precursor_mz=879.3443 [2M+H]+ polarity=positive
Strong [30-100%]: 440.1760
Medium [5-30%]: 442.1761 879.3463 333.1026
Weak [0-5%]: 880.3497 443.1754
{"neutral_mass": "439.1678", "formula": "C22H25N5O3S", "precursor_ion": "C44H51N10O6S2+", "instrument": "Bruker timsTOF Pro 2", "collision_energy": "20 eV", "ccs": "280.5"}
